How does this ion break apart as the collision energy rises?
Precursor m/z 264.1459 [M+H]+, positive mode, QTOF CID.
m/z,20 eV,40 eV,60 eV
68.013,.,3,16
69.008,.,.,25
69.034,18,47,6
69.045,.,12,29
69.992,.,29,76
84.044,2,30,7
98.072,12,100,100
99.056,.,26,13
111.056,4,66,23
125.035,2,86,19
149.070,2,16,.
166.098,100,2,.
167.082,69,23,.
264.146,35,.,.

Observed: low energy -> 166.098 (C8H12N3O+) base peak; high energy -> 98.072 (C4H8N3+) base peak.
1. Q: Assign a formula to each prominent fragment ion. 167.082 C8H11N2O2+; 166.098 C8H12N3O+; 149.070 C8H9N2O+; 125.035 C5H5N2O2+; 111.056 C5H7N2O+; 99.056 C4H7N2O+; 98.072 C4H8N3+; 84.044 C4H6NO+
2. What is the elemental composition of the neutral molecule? C12H17N5O2
3. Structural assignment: Cc1nc(C)n(CC(C)C(=O)Nc2cc(C)on2)n1
